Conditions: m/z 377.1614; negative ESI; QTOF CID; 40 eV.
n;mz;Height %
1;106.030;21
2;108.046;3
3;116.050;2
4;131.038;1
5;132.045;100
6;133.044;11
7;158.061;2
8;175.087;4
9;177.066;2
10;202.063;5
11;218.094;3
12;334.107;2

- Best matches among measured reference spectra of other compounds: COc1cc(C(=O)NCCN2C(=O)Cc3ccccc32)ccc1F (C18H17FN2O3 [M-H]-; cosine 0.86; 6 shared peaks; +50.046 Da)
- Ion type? [M-H]-
- Formula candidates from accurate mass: C21H22N4O3 (-1.4 ppm), C15H27ClN4O5 (+4.4 ppm), C18H32Cl2N2S (+6.2 ppm), C13H23FN6O6 (+6.3 ppm), C17H28ClFN2O4 (-9.2 ppm); 88 CHNOPSFCl formulas within 10 ppm
- Proposed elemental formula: C21H22N4O3
- What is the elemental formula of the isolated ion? C21H21N4O3-
- Product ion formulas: 202.063 C10H8N3O2-; 175.087 C10H11N2O-; 132.045 C8H6NO-
- Ring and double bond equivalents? 13
- Molecular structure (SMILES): Cc1cc(C(=O)NCCN2C(=O)Cc3ccccc32)c2c(C(C)C)noc2n1
